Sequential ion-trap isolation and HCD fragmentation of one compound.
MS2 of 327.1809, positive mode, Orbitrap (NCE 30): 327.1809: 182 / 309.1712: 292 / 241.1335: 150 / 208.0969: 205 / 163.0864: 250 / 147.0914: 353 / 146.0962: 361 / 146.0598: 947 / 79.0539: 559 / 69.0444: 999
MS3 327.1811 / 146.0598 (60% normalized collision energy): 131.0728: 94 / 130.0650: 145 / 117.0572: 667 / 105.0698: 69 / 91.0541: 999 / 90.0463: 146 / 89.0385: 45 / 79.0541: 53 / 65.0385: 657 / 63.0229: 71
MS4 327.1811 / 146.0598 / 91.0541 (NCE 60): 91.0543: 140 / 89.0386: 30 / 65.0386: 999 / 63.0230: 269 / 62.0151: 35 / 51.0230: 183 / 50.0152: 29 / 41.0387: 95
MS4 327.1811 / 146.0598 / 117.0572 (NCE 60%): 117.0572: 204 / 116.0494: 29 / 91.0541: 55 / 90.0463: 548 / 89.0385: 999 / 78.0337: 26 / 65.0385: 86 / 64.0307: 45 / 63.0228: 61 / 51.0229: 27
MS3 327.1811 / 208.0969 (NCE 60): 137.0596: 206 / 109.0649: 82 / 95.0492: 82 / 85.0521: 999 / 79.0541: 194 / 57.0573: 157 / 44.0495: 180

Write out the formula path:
C18H23N4O2+, minus C9H15N3O gives C9H8NO+, minus C2HNO gives C7H7+
C18H23N4O2+, minus C9H15N3O gives C9H8NO+, minus CHO gives C8H7N+
{"adduct": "[M+H]+", "formula": "C18H22N4O2", "smiles": "O=C(NC1CC(Cn2cccn2)CC1O)c1ccnc2c1CCC2"}
